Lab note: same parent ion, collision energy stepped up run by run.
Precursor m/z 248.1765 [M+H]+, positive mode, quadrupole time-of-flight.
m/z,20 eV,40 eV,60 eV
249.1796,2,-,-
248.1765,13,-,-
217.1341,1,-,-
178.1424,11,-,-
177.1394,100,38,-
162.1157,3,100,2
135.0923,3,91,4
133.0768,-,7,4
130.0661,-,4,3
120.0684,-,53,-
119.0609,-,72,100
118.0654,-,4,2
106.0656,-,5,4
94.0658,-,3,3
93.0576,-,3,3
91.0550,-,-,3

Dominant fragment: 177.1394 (C11H17N2+) at low energy, 119.0609 (C7H7N2+) at high energy.
Fragments: 177.1394 C11H17N2+; 162.1157 C10H14N2+; 135.0923 C8H11N2+; 120.0684 C7H8N2+; 119.0609 C7H7N2+
Formula: C14H21N3O
Smiles: CNCC(=O)N1CC(C)CN(C)c2ccccc21
